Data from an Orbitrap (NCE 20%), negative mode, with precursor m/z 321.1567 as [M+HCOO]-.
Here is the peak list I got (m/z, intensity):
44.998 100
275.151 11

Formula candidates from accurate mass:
C14H20N4O2 (-0.5 ppm), C14H28OS2 (+1.2 ppm), C9H21ClN8 (+2.6 ppm), C9H20F4N4O (+4.2 ppm); 6 CHNOPSFCl formulas within 5 ppm
Neutral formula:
C14H20N4O2
Elemental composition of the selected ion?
C15H21N4O4-
Losses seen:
CH2O2 (formic acid from the adduct) to 275.151
Annotated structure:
O=C(Nc1cnn(CC2CC2)c1)N1CC(O)C2(CC2)C1
